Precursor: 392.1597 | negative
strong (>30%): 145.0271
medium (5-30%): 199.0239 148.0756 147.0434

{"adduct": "[M-H]-", "candidate_formulas": "C17H32ClN3OS2 (-1.4 ppm), C20H22F3N3O2 (+1.4 ppm), C22H29ClFNS (-6.0 ppm), C15H25F2N5O3S (+6.0 ppm); 99 CHNOPSFCl formulas within 10 ppm", "formula": "C20H22F3N3O2", "precursor_ion": "C20H21F3N3O2-", "fragments": "148.0756 C9H10NO-; 147.0434 C7H6F3-; 145.0271 C7H4F3-", "smiles": "O=C(c1ccc(CNC(=O)NC(C)c2ccc(C(F)(F)F)cc2)cc1)N(C)C", "instrument": "Bruker timsTOF Pro 2", "collision_energy": "40 eV", "ccs": "196.3"}
